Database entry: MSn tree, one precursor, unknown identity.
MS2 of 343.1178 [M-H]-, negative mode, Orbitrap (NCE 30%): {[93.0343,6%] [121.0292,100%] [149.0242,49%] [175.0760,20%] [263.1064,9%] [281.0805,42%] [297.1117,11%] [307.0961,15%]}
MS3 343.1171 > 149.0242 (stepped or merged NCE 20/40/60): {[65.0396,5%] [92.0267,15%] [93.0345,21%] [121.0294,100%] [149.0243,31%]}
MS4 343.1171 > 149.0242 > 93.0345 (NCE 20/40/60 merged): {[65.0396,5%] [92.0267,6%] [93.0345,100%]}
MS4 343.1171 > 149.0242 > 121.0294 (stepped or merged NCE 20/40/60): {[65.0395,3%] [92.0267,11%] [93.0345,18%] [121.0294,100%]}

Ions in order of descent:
C19H19O6- -(C11H14O3)-> C8H5O3- -(C2O2)-> C6H5O-
C19H19O6- -(C11H14O3)-> C8H5O3- -(CO)-> C7H5O2-
1. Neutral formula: C19H20O6
2. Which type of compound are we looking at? Benzenoids > Tetralins
3. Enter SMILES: CC1CC(=O)C2=C(C1)CC(O)C1(O)C2C(=O)c2cccc(O)c2C1O
4. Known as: Elmycin A
5. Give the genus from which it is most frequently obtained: Streptomyces
